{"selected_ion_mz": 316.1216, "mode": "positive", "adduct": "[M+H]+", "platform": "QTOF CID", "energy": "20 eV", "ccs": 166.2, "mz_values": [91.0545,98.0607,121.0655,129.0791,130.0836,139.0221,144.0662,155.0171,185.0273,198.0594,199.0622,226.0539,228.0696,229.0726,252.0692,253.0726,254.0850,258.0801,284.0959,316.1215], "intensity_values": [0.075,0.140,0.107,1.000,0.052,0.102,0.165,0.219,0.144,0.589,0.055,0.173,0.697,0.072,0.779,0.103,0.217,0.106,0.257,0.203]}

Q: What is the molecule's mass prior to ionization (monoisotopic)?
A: 315.1140
Q: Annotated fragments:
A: 284.0959 C13H18NO4S+, 254.0850 C12H16NO3S+, 252.0692 C12H14NO3S+, 228.0696 C10H14NO3S+, 226.0539 C10H12NO3S+, 198.0594 C9H12NO2S+, 155.0171 C7H7O2S+, 129.0791 C6H11NO2+
Q: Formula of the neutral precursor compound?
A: C14H21NO5S
Q: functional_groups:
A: methoxy; sulfonamide; benzene ring; morpholine
Q: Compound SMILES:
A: c1(COC)cccc(S(=O)(=O)N2CCOC(COC)C2)c1
